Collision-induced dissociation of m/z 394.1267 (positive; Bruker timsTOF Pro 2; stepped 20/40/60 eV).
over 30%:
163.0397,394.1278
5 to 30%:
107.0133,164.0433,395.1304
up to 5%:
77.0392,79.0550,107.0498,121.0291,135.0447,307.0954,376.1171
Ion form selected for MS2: [M+H]+
Major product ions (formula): 307.0954 C19H15O4+; 107.0133 C6H3O2+
Neutral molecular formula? C20H18F3NO4
Present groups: amide, benzene ring, morpholine, trifluoromethyl
Best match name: 4-(2,3-dihydro-1,4-benzodioxine-5-carbonyl)-2-[4-(trifluoromethyl)phenyl]morpholine
Give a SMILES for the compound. O=C(c1cccc2c1OCCO2)N1CCOC(c2ccc(C(F)(F)F)cc2)C1
